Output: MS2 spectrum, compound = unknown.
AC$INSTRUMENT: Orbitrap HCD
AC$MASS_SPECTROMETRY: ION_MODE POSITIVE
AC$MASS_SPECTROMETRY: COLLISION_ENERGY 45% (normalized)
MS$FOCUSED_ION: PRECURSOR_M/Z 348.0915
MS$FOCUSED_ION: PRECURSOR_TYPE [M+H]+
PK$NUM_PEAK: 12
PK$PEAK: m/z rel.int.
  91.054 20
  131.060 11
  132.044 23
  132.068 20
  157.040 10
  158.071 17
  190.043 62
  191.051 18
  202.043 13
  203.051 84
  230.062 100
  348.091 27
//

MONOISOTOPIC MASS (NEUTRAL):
347.0841
Class-specific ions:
91.054 = benzyl/tropylium
Which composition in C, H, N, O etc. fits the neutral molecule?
C18H13N5OS
Annotated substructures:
benzene ring
Translate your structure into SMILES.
c1ccc(Cc2nnc3sc(Cc4noc5ccccc45)nn23)cc1
